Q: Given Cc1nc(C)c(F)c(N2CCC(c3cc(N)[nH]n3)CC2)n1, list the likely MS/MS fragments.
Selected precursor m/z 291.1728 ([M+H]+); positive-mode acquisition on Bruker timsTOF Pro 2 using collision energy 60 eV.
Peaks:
BEGIN PEAKS
72.025 (20),
77.039 (21),
80.050 (18) [C5H6N+],
86.040 (21),
96.056 (37) [C4H6N3+],
100.044 (20),
113.052 (26) [C5H6FN2+],
125.052 (70) [C6H6FN2+],
126.059 (24) [C6H7FN2+],
127.068 (16) [C6H8FN2+],
142.078 (52) [C6H9FN3+],
154.078 (100) [C7H9FN3+]
END PEAKS
CCS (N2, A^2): 169.8
